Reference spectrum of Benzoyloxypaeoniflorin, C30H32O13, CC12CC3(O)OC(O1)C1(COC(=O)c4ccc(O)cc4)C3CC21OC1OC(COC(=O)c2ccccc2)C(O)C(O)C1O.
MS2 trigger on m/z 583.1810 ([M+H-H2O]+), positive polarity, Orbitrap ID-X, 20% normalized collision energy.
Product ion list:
strong (>30%): 105.033 151.075 179.070 249.076
medium (5-30%): 97.028 109.028 123.044 127.039 135.080 161.060 267.086
weak (<5%): 69.033 145.049 177.055 203.070 221.081 259.096 287.092 305.102 427.139
